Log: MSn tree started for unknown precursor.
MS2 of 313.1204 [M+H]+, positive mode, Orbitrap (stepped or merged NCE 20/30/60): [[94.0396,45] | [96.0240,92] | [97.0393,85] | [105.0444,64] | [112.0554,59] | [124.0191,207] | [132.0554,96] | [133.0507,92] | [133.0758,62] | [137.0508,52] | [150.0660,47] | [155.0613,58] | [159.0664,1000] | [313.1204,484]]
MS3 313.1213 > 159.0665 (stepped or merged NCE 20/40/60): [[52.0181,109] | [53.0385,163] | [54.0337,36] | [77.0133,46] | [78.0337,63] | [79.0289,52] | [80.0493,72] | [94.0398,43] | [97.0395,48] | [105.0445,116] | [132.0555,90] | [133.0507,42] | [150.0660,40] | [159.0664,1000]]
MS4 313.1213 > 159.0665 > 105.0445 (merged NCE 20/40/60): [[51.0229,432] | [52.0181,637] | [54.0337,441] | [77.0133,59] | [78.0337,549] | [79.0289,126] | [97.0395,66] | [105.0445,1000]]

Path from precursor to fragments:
C15H14FN6O+ -(C7H7FN2O)-> C8H7N4+ -(C2H2N2)-> C6H5N2+
{"formula": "C15H13FN6O", "smiles": "CN(C(=O)c1ccncc1F)C1CN(c2nccnc2C#N)C1"}
